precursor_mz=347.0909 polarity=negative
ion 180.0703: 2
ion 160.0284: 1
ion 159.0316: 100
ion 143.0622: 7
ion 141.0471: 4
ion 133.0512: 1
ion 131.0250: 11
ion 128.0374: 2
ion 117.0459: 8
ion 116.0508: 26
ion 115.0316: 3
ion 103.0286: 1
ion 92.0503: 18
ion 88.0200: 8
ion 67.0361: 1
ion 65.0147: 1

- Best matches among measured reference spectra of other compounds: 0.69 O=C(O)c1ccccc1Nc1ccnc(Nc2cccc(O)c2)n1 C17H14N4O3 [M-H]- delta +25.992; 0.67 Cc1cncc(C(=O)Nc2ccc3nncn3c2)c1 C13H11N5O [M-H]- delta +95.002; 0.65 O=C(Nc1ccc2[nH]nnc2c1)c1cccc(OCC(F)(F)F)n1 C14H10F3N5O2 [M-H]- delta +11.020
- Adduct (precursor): [M-H]-
- Which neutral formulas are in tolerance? C9H14ClFN10O2 (+2.3 ppm), C17H12N6O3 (+3.1 ppm), C13H18ClFN4O4 (-5.4 ppm), C25H13FO (+9.0 ppm); 106 CHNOPSFCl formulas within 10 ppm
- Formula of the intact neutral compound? C17H12N6O3
- Which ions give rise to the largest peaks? 159.0316 C7H3N4O-, 143.0622 C9H7N2-, 141.0471 C9H5N2-
- Molecular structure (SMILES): C(=O)(Nc1ccc2[nH]nnc2c1)c1cc(C(=O)O)nn1-c1ccccc1
- Instrument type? Bruker timsTOF Pro 2
- Which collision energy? 60 eV
- Collision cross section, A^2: 183.1
